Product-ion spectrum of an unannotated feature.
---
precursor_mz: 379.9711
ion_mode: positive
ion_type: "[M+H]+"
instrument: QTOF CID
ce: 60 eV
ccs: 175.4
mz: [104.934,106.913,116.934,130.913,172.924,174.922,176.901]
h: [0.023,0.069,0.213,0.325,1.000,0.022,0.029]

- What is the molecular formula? C14H10BrN3O3S
- Resolved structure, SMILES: COc1cccc(-c2nsc(NC(=O)c3ccoc3Br)n2)c1
